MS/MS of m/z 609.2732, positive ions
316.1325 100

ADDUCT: [2M+Na]+
FORMULA: C16H20FNO3
INSTRUMENT: Bruker timsTOF Pro 2
COLLISION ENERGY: 20 eV
CCS: 287.3
